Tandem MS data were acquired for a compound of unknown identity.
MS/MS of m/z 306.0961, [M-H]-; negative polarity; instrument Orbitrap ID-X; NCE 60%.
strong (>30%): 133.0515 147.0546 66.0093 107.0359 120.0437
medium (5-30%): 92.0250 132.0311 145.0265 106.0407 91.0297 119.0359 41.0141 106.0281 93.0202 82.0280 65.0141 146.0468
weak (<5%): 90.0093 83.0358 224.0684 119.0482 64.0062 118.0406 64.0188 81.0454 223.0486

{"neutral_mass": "307.1045", "precursor_ion": "C14H11F3N5-", "fragments": "147.0546 C6H5N5-, 146.0468 C6H4N5-, 145.0265 C7H4F3-, 133.0515 C6H5N4-, 132.0311 C5H2N5-, 120.0437 C5H4N4-, 119.0359 C5H3N4-", "formula": "C14H12F3N5", "rdbe": "10", "groups": "benzene ring, pyrimidine, trifluoromethyl", "smiles": "Cc1cc(NCc2ccc(C(F)(F)F)cc2)n2ncnc2n1"}
